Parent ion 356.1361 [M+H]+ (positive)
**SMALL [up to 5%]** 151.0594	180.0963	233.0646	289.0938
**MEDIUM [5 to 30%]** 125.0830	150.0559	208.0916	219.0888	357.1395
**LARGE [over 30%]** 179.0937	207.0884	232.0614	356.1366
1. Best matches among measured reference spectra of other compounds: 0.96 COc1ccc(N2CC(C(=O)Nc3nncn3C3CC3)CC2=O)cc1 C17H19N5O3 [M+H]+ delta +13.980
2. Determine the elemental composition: C17H17N5O4
3. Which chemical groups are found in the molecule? amide; lactam; benzene ring
4. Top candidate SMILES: O=C(Nc1nncn1C1CC1)C1CC(=O)N(c2ccc3c(c2)OCO3)C1
5. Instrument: Bruker timsTOF Pro 2
6. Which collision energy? 20 eV
7. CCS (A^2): 179.7
